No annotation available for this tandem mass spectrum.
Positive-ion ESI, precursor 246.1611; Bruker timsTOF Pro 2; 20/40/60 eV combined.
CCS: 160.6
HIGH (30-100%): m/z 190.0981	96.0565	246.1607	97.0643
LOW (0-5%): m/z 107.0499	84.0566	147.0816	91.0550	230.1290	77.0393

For [M+H]+ the neutral molecule weighs 246.1611 - 1.0073 = 245.1538.
Exam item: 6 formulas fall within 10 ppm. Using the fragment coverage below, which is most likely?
C11H20FN3O2 -0.5 ppm, 100%
C12H24NO2P -2.6 ppm, 97%
C13H24ClNO -3.3 ppm, 97%
C14H19N3O +4.1 ppm, 100%
C11H23N3OS -9.6 ppm, 59%
Rather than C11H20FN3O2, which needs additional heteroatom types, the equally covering C14H19N3O is selected (+4.1 ppm, RDBE 7).
Here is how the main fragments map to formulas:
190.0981 C10H12N3O+, loss of butene (C4H8)
107.0499 C7H7O+, loss of C7H13N3
96.0565 C4H6N3+, loss of C10H14O
Annotation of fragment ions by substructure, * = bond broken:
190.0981 *c1ccccc1OCc1ncnn1C
107.0499 *COc1ccccc1*
96.0565 *Cc1ncnn1C
Result: 5-[(2-tert-butylphenoxy)methyl]-1-methyl-1H-1,2,4-triazole | C14H19N3O | Cn1ncnc1COc1ccccc1C(C)(C)C
